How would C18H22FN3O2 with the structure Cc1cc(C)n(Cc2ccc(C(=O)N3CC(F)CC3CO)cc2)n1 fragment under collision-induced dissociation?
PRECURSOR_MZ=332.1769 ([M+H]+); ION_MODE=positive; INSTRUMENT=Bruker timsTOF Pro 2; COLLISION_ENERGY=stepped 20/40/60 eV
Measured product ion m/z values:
88.057;5 C4H7FN+, 89.039;9 C4H6FO+, 90.047;36, 91.055;67 C7H7+, 102.072;7 C5H9FN+, 105.071;10 C5H10FO+, 118.042;52, 170.097;8, 177.095;6 C11H12FN+, 185.108;8
190.103;18 C12H13FN+, 208.114;12 C12H15FNO+, 213.103;45, 231.113;12, 236.109;58 C13H15FNO2+, 332.178;100 C18H23FN3O2+
